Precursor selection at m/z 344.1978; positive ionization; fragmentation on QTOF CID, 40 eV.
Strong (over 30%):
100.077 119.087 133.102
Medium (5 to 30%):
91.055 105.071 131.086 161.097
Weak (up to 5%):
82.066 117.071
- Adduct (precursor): [M+H]+
- So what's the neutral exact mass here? 343.1896
- Annotated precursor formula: C19H26N3O3+
- Which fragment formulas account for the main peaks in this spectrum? 133.102 C10H13+, 119.087 C9H11+, 100.077 C5H10NO+
- Any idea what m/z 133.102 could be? C10H13+
- Which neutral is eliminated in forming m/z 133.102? C9H13N3O3
- Key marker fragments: 100.077 = methylene-morpholinium, 91.055 = benzyl/tropylium
- Elemental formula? C19H25N3O3
- Sum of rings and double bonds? 9
- Predicted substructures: amide; benzene ring; morpholine
- Structural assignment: Cc1cc(C)cc(CCC(=O)N2CCOC(C)C2c2nc(C)no2)c1
- Which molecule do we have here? 3-(3,5-dimethylphenyl)-1-[(2R,3S)-2-methyl-3-(3-methyl-1,2,4-oxadiazol-5-yl)morpholin-4-yl]propan-1-one
